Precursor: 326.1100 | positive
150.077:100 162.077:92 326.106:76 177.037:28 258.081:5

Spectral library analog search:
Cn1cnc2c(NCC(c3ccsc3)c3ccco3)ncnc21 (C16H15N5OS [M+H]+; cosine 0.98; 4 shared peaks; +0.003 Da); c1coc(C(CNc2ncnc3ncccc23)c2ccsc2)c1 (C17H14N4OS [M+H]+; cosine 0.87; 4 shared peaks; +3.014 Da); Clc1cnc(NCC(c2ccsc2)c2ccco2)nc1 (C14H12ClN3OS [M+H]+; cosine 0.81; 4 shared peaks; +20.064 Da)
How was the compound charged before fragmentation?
[M+H]+
Predicted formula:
C15H14F3N3O2
Instrument:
Orbitrap ID-X
Energy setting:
NCE 20
